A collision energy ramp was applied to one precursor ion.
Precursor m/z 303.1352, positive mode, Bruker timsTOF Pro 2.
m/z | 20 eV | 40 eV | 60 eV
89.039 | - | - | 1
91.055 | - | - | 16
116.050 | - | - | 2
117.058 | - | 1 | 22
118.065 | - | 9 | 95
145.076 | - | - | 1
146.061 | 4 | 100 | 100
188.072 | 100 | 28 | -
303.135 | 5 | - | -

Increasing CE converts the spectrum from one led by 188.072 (C11H10NO2+) to one led by 146.061 (C9H8NO+).
What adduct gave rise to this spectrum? [M+H]+
Major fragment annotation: 188.072 C11H10NO2+, 146.061 C9H8NO+, 118.065 C8H8N+, 117.058 C8H7N+, 91.055 C7H7+
From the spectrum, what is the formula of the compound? C16H18N2O4
What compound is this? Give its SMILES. OC(=O)C1CC(NC(=O)c2ccc3c(c2)CCN3C(C)=O)C1
